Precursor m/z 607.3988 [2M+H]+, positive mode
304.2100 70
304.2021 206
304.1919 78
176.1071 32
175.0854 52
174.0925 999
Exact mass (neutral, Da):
303.1947
What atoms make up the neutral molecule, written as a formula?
C17H25N3O2
Major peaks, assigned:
304.2021 C17H26N3O2+, 176.1071 C11H14NO+, 175.0854 C10H11N2O+, 174.0925 C11H12NO+
Assigned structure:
CN(C)C1CN(C(=O)c2cc(C3CC3)[nH]c2C2CC2)CC1O
Which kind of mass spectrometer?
Bruker timsTOF Pro 2
CE:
40 eV
